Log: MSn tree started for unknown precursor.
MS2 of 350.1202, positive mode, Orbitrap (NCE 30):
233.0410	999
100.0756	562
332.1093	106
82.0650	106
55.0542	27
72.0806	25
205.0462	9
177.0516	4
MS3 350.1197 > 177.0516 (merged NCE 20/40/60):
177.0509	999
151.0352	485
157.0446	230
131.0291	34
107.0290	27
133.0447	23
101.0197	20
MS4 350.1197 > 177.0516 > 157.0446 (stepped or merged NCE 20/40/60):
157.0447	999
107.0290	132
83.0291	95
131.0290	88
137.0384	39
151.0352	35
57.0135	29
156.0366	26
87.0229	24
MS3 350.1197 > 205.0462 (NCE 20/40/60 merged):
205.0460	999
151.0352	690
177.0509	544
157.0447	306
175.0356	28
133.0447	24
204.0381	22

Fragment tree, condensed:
C18H18F2NO4+ -(C7H11NO4)-> C11H7F2+ -(FH)-> C11H6F+
C18H18F2NO4+ -(C6H11NO3)-> C12H7F2O+
ADDUCT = [M+H]+
FORMULA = C18H17F2NO4
SMILES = O=C(c1cc(F)c(Oc2ccccc2)c(F)c1)N1CC(O)CC1CO
